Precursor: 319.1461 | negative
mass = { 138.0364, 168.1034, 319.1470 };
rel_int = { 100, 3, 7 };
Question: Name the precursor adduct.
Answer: [M-H]-
Question: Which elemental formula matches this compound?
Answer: C17H21FN2O3
Question: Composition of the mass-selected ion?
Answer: C17H20FN2O3-
Question: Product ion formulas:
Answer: 168.1034 C9H14NO2-; 138.0364 C7H5FNO-
Question: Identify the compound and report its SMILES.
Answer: O=C(NCCC(=O)N1CC2(CCOCC2)C1)c1ccc(F)cc1
Question: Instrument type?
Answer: Bruker timsTOF Pro 2
Question: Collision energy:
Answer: 20 eV
Question: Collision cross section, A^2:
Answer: 174.3
